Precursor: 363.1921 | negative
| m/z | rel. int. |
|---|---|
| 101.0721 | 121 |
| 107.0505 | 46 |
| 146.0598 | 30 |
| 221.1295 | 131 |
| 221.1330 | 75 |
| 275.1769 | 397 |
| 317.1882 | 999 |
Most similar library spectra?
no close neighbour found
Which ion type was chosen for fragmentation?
[M+HCOO]-
Candidate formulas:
C13H27ClN6O (+1.3 ppm), C18H26N2O3 (-1.4 ppm), C12H27N6O2P (+1.8 ppm), C13H26F4N2O2 (+2.7 ppm), C16H25F3N2O (+6.3 ppm); 18 CHNOPSFCl formulas within 10 ppm
Molecular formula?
C18H26N2O3
Key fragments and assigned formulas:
317.1882 C18H25N2O3-, 275.1769 C16H23N2O2-, 221.1295 C12H17N2O2-
Which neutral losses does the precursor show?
CH2O2 (formic acid from the adduct) to 317.1882
Unsaturation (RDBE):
7
Functional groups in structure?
amide, benzene ring
Top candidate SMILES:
CC(=O)NC(C)(C)C(=O)NCc1ccc(C)cc1OCC1CC1
Instrument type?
Bruker timsTOF Pro 2
Which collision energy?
stepped 20/40/60 eV
Collision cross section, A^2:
187.5
